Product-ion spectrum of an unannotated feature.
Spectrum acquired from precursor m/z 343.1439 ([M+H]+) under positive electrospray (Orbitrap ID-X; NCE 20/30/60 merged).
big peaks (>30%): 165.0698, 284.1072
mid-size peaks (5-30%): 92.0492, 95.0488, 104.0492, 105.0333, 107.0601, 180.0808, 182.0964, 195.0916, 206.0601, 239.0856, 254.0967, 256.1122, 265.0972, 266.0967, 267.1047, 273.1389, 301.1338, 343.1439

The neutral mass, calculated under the [M+H]+ assumption, is 343.1439 - 1.0073 = 342.1366 Da.
34 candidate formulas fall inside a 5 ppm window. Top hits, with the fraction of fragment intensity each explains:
C12H16F2N8O2 +0.6 ppm, 100%
C22H18N2O2 -0.6 ppm, 100%
C15H15FN8O +3.9 ppm, 98%
Tie-break: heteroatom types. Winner C22H18N2O2 (-0.6 ppm, RDBE 15); runner-up C12H16F2N8O2 needs more element kinds.
Fragment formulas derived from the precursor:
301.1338 C20H17N2O+, loss of C2H2O
284.1072 C20H14NO+, loss of C2H5NO
273.1389 C19H17N2+, loss of C3H2O2
165.0698 C13H9+, loss of C9H10N2O2
92.0492 C6H6N+, loss of C16H13NO2
Here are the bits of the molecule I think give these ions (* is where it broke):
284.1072 *N(C(=O)C(*)(c1ccccc1)c1ccccc1)c1ccccc1
165.0698 *C(*)(c1ccccc1)c1ccccc1
92.0492 *N(*)c1ccccc1
Best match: CC1=NN(c2ccccc2)C(=O)C(c2ccccc2)(c2ccccc2)O1 [C22H18N2O2]
